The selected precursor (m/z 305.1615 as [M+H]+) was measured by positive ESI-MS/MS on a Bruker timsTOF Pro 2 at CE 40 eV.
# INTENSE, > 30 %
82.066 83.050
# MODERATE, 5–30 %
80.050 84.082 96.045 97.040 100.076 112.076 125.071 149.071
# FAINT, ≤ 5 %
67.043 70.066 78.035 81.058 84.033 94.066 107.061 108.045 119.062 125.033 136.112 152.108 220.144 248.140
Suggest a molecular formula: C15H20N4O3
Write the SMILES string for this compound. Cc1nonc1CC(=O)NC1C2CN(C(=O)C3(C)CC3)CC21
